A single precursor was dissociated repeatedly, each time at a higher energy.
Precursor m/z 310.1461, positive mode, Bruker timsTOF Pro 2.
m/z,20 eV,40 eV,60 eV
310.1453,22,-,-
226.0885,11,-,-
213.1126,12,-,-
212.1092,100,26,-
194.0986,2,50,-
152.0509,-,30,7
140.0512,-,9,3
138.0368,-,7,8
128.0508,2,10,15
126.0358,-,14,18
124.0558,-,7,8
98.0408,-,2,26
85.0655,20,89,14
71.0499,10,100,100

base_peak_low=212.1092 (C11H15FNO2+); base_peak_high=71.0499 (C4H7O+)
ADDUCT: [M+H]+
FORMULA: C16H20FNO4
SMILES: O=C(Nc1cc(F)ccc1OCC1CCCO1)C1CCCO1
